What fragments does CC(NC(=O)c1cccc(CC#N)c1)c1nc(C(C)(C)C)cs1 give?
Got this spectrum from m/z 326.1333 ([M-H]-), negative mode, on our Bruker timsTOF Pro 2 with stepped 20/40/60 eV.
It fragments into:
m/e Abundance
326.134 1000
140.054 715
125.031 335
124.023 127
185.072 38
116.051 27
311.110 23
